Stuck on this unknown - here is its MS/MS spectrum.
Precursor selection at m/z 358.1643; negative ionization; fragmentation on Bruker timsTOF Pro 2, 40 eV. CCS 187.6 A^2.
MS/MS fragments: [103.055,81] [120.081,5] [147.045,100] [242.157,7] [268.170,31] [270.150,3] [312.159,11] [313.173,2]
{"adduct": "[M+HCOO]-", "formula": "C19H23NO3", "groups": "lactone, amide, benzene ring", "smiles": "CC(NC(=O)CC1OC(=O)c2ccccc21)C1CC2CCC1C2"}
